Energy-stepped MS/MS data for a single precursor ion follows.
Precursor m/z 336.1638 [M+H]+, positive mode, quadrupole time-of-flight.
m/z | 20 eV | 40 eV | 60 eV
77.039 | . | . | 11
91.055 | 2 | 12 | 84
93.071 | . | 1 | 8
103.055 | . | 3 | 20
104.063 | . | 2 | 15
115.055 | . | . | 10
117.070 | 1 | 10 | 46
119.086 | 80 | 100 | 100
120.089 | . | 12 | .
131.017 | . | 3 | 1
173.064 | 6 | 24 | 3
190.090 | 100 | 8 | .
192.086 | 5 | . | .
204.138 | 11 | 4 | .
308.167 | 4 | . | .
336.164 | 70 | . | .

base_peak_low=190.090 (C8H16NO2S+); base_peak_high=119.086 (C9H11+)
Formula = C18H25NO3S
Smiles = CCc1ccccc1CC(=O)N1CCCS(=O)(=O)CC1C1CC1
